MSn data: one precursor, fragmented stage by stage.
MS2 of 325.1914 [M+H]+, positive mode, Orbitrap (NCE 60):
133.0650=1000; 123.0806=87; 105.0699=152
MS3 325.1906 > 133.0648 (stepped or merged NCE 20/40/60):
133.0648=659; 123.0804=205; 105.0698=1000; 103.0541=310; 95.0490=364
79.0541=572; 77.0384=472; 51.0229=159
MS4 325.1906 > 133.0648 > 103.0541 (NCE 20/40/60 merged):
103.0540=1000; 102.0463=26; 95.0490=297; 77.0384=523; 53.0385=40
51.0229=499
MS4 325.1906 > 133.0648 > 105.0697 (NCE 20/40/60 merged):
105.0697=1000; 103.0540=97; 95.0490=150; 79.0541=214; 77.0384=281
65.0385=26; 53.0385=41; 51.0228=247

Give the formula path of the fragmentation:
C20H25N2O2+ -(C11H16N2O)-> C9H9O+ -(CH2O)-> C8H7+
C20H25N2O2+ -(C11H16N2O)-> C9H9O+ -(CO)-> C8H9+
formula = C20H24N2O2
smiles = C1CCN(C(=O)c2cc(C)ccc2C)CC1COc1ccncc1
